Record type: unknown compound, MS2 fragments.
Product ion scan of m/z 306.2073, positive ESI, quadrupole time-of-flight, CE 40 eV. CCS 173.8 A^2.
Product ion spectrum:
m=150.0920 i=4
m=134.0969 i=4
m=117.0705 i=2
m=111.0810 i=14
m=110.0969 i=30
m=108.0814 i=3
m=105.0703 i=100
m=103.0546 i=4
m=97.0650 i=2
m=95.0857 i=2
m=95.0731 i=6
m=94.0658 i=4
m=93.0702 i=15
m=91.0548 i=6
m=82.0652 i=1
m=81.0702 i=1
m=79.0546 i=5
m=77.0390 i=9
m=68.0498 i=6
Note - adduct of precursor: [M+H]+
Assign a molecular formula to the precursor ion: C18H28NO3+
Fragment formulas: 110.0969 C7H12N+, 105.0703 C8H9+, 93.0702 C7H9+
Which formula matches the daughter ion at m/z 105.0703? C8H9+
Which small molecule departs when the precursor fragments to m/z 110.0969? C11H16O3
Determine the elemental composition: C18H27NO3
rdbe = 6
Q: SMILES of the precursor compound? O(CC)C1CC(O)(CNC(=O)C(C)c2ccccc2)C1(C)C
